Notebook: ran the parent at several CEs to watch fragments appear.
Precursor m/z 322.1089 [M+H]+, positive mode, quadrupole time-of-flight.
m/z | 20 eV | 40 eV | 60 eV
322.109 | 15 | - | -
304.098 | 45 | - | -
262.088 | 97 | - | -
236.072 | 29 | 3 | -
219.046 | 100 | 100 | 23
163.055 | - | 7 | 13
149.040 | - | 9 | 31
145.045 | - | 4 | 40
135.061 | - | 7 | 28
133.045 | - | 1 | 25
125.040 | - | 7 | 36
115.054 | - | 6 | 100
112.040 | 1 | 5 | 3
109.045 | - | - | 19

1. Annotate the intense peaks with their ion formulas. 304.098 C16H15FNO4+; 262.088 C14H13FNO3+; 236.072 C12H11FNO3+; 219.046 C12H8FO3+; 163.055 C10H8FO+; 145.045 C10H6F+; 125.040 C7H6FO+; 109.045 C7H6F+
2. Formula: C16H16FNO5
3. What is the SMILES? o1c(COc2ccc(F)cc2)ccc1C(=O)NC(C)CC(=O)O
4. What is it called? 3-({5-[(4-fluorophenoxy)methyl]furan-2-yl}formamido)butanoic acid
